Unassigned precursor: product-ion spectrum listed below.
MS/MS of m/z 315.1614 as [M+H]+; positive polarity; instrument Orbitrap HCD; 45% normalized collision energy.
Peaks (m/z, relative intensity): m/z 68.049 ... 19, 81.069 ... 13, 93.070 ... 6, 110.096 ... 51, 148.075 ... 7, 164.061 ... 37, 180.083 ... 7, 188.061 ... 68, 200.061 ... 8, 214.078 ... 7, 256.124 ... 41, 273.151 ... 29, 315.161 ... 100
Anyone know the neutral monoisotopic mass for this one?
314.1543
Deduce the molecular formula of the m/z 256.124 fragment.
C15H15FN3+
Loss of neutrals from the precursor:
C2H2O (ketene) to 273.151
Neutral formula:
C17H19FN4O
Hydrogen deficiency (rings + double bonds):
10
SMILES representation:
CC(=O)N1CC2CC(C)N(c3ncnc4cc(F)ccc34)C2C1
